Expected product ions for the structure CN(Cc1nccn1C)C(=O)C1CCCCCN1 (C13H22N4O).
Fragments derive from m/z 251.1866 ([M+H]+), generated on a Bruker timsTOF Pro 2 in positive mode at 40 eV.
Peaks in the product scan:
mz,intensity,formula
83.0607,69,C4H7N2+
95.0609,999,C5H7N2+
98.0970,800,C6H12N+
126.1032,60,C6H12N3+
